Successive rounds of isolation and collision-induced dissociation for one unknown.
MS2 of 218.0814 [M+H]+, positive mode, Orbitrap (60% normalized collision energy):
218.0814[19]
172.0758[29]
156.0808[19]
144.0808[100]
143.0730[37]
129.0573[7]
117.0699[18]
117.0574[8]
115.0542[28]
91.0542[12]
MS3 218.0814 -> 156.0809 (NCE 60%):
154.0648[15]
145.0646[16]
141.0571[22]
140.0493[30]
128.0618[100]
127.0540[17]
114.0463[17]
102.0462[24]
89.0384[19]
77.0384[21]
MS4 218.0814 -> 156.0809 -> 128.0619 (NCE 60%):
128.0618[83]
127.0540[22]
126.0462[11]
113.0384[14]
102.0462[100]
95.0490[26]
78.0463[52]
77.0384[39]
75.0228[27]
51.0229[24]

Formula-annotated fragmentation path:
C12H12NO3+ -(CH2O3)-> C11H10N+ -(CH2N)-> C10H8+
What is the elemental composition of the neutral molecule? C12H11NO3
Connectivity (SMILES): Cc1cc(C)c2[nH]cc(C(=O)O)c(=O)c2c1
